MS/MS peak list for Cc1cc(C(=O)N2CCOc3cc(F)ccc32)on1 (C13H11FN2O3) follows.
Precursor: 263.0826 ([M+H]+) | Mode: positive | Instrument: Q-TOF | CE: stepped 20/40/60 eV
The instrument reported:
263.083 100 C13H12FN2O3+
153.059 92 C8H8FNO+
82.029 91 C4H4NO+
110.024 70 C5H4NO2+
152.051 61 C8H7FNO+
138.036 45 C7H5FNO+
Collision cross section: 153.1
